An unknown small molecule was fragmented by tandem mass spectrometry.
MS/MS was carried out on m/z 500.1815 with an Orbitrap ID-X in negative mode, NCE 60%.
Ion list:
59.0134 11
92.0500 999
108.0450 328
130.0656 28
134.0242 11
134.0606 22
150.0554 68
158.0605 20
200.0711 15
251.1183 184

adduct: [M+HCOO]-
neutral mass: 455.1845
precursor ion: C28H26N3O6-
fragments: 251.1183 C16H15N2O-; 150.0554 C8H8NO2-; 108.0450 C6H6NO-; 92.0500 C6H6N-
formula: C27H25N3O4
rdbe: 17
groups: amide, benzene ring
smiles: CC(=O)N1CC(C(=O)N2c3ccccc3CCC2C(=O)Nc2ccccc2)Oc2ccccc21
